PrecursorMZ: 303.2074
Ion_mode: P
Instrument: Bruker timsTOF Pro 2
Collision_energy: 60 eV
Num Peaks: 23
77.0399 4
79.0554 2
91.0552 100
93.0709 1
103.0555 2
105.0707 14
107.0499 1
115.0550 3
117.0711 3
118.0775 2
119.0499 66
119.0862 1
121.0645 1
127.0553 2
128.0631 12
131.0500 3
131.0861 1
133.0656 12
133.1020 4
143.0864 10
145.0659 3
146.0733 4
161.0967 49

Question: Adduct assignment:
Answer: [M+H]+
Question: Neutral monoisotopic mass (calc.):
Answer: 302.1994
Question: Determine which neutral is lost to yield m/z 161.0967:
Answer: C7H14N2O
Question: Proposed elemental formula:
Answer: C18H26N2O2
Question: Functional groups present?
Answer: amide, tertiary amine, benzene ring, piperidine
Question: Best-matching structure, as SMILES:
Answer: CC(=O)NC1CCCN(Cc2ccc3c(c2)CC(C)(C)O3)C1
